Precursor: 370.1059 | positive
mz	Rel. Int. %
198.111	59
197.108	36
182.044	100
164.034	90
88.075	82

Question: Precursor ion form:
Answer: [M+H]+
Question: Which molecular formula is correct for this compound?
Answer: C15H19N3O6S
Question: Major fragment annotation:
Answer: 182.044 C8H8NO4+; 164.034 C8H6NO3+
Question: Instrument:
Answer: Orbitrap ID-X
Question: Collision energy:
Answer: 60% (normalized)
